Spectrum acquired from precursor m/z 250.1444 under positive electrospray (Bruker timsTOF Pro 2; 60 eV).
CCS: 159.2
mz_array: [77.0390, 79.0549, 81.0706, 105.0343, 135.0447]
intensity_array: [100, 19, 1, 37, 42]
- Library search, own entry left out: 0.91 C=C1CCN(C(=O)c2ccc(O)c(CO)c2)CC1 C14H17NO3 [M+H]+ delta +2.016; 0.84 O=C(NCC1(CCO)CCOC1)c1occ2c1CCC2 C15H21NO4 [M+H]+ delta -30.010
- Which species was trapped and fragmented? [M+H]+
- Anyone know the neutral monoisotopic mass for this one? 249.1365
- Possible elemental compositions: C7H19N7OS (-0.2 ppm), C11H20FNO4 (-2.1 ppm), C14H19NO3 (+2.5 ppm), C12H21F2NS (+3.4 ppm), C9H20ClN5O (+6.0 ppm); 8 CHNOPSFCl formulas within 10 ppm
- Which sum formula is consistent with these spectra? C14H19NO3
- Indicative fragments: 77.0390 = phenyl
- Write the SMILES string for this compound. OC1CCC(NCc2cccc3c2OCO3)CC1
